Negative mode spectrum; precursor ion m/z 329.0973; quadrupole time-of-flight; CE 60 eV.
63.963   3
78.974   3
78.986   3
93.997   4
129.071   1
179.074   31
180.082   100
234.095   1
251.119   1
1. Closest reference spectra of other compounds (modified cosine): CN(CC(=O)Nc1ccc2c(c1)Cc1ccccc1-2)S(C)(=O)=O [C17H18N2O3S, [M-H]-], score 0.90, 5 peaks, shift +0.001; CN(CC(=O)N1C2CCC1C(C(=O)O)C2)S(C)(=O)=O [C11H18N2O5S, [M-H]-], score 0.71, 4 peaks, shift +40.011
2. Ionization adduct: [M-H]-
3. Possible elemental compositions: C17H18N2O3S (+2.3 ppm), C14H17ClF2N4O (-4.0 ppm), C10H18F3N4O3P (-6.9 ppm), C9H16F6N2O4 (+9.5 ppm), C15H17F3N2OS (+9.7 ppm); 74 CHNOPSFCl formulas within 10 ppm
4. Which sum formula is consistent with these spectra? C17H18N2O3S
5. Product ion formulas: 180.082 C13H10N-, 93.997 CH4NO2S-, 63.963 O2S-
6. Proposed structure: CC(NS(C)(=O)=O)C(=O)Nc1ccc2c(c1)Cc1ccccc1-2
